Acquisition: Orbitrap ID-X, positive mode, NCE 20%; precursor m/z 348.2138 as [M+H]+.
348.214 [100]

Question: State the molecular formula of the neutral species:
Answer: C16H25N7O2
